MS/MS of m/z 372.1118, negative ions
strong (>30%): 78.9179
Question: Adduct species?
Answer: [M+Cl]-
Question: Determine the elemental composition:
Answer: C19H19N3O3
Question: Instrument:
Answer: Orbitrap ID-X
Question: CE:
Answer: NCE 20%
